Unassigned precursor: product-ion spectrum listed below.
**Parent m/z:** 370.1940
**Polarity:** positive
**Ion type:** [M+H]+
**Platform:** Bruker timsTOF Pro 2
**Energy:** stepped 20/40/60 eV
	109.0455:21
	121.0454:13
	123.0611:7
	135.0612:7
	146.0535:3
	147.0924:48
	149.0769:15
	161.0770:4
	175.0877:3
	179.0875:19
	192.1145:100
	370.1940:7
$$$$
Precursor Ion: C21H25FN3O2+
Formula: C21H24FN3O2
Rdbe: 11
Smiles: C1CCCN1c1ccnc(C(=O)NC2(c3ccc(F)cc3)CCOCC2)c1
